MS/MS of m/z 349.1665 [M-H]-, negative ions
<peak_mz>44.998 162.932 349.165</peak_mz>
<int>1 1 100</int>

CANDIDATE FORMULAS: C17H26ClF3N2 (+0.3 ppm), C20H22N4O2 (-1.4 ppm), C13H19FN10O (+3.0 ppm); 24 CHNOPSFCl formulas within 5 ppm
FORMULA: C20H22N4O2
GROUPS: amide, methoxy, tertiary amine, benzene ring, pyridine, indole, piperazine
SMILES: COc1ccc(CN2CCN(C(=O)c3c[nH]c4ccccc34)CC2)cn1
NAME: 3-{4-[(6-METHOXYPYRIDIN-3-YL)METHYL]PIPERAZINE-1-CARBONYL}-1H-INDOLE
INSTRUMENT: Orbitrap ID-X
COLLISION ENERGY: 20% (normalized)
